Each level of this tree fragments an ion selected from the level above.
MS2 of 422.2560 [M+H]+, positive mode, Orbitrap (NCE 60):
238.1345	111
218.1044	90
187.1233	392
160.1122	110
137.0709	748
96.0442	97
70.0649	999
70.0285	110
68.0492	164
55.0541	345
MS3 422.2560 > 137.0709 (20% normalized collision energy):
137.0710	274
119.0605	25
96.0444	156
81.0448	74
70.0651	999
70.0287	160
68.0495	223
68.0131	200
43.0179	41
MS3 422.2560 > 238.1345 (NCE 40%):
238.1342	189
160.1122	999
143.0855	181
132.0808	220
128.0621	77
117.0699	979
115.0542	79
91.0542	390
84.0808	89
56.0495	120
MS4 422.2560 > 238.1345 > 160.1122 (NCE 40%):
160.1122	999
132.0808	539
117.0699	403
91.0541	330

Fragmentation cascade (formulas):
C24H32N5O2+ -(C9H16N2O2)-> C15H16N3+ -(C4H2N2)-> C11H14N+
FORMULA: C24H31N5O2
SMILES: O=C(NCC1CC1)c1cc(N2CCC(O)C2)nc(N2CCCC(c3ccccc3)C2)n1
